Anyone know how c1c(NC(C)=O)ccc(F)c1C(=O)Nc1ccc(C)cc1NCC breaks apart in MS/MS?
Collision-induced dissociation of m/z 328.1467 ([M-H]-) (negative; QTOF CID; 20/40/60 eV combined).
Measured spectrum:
large (over 30%) at m/z 152.051, 175.088, 132.045, 147.057, 328.147.
medium (5 to 30%) at m/z 110.042, 308.141, 82.030, 90.035, 146.048, 279.102, 264.079.
